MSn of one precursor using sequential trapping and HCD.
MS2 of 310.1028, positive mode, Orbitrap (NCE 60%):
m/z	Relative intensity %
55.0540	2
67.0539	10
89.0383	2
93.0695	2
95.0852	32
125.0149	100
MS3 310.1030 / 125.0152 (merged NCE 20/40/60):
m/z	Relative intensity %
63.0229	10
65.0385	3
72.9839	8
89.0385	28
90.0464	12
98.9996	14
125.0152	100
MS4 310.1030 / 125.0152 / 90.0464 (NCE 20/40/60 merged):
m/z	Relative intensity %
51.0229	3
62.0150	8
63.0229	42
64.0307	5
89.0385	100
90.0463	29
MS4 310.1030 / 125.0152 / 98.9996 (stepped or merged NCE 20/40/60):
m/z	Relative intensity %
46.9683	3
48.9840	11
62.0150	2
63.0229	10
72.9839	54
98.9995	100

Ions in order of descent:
C16H21ClNOS+, minus C9H15NOS gives C7H6Cl+, minus Cl gives C7H6+
C16H21ClNOS+, minus C9H15NOS gives C7H6Cl+, minus C2H2 gives C5H4Cl+
Adduct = [M+H]+
Formula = C16H20ClNOS
Smiles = O=C(CSCc1ccccc1Cl)NC1CC2CCC1C2
Name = N-bicyclo[2.2.1]hept-2-yl-2-[(2-chlorobenzyl)sulfanyl]acetamide
